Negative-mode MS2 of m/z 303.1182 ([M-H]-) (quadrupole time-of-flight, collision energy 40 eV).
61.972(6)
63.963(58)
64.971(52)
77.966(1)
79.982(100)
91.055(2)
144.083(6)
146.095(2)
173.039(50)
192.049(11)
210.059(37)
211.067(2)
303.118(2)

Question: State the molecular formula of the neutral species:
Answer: C16H20N2O2S
Question: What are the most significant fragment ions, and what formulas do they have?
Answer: 210.059 C10H12NO2S-, 192.049 C10H10NOS-, 173.039 C6H9N2O2S-, 144.083 C10H10N-, 79.982 H2NO2S-, 64.971 HO2S-, 63.963 O2S-, 61.972 NOS-
Question: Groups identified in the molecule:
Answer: nitrile; sulfonamide; benzene ring
Question: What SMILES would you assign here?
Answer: C1(NS(=O)(=O)C2CCC(C#N)C2)CCCc2ccccc21
